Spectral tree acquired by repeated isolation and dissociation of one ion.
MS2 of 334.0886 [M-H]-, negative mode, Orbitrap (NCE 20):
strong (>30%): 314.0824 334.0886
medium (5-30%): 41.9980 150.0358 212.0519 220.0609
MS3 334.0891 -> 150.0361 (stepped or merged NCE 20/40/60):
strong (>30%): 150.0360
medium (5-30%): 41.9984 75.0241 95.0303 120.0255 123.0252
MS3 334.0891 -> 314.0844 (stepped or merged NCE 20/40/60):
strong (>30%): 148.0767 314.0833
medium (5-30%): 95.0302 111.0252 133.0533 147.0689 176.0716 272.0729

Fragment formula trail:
C17H14F2NO4- -(C9H9FO3)-> C8H5FNO-
C17H14F2NO4- -(FH)-> C17H13FNO4-
FORMULA	C17H15F2NO4
SMILES	CC(O)(CNC(=O)c1ccc(F)cc1F)c1ccc2c(c1)OCO2
